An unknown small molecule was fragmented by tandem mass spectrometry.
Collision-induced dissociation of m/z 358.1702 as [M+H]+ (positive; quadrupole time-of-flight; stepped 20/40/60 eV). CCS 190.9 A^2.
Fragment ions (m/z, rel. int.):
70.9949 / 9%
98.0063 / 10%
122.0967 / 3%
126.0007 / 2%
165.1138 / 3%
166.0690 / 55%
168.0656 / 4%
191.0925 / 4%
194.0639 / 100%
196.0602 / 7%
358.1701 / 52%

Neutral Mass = 357.1623
Precursor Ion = C18H24N5OS+
Fragments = 194.0639 C10H12NOS+, 191.0925 C9H11N4O+, 166.0690 C9H12NS+, 98.0063 C4H4NS+
Formula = C18H23N5OS
Rdbe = 10
Groups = amide, aniline nitrogen, piperazine, thiazole
Smiles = c1(C)nc(C2CCCC2)sc1C(=O)N1CCN(c2cccnn2)CC1
